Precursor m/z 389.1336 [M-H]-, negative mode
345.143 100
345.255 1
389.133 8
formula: C23H22N2O2S
fragments: 345.143 C22H21N2S-
groups: carboxylic acid, tertiary amine, thioether, benzene ring, pyridine
smiles: CCN1CC(=Cc2ccc(SC)cc2)c2nc3ccccc3c(C(=O)O)c2C1
instrument: Bruker timsTOF Pro 2
collision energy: 20 eV
ccs: 207.4
